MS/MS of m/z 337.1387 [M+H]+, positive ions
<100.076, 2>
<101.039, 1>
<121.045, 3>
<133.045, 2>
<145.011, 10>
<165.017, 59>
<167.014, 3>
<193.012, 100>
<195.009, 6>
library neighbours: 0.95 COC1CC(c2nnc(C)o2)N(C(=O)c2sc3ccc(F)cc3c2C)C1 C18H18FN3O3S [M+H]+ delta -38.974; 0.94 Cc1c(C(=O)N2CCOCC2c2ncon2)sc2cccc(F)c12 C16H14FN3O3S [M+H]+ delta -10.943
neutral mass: 336.1308
formula: C17H21FN2O2S
fragments: 193.012 C10H6FOS+, 165.017 C9H6FS+, 145.011 C9H5S+
smiles: Cc1c(C(=O)NCCCN2CCOCC2)sc2cccc(F)c12
instrument: Bruker timsTOF Pro 2
collision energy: 60 eV
ccs: 177.7
